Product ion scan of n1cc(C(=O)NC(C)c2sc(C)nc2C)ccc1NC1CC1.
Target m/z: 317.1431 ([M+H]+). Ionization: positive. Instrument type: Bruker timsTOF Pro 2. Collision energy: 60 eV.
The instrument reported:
mz,intensity
118.053,999
114.038,789
133.076,733
161.072,585
78.033,500
106.065,381
73.011,362
121.039,347
162.069,260
134.060,191
132.069,168
77.039,152
140.054,149
79.054,148
116.050,120
93.045,118
CCS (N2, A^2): 184.8
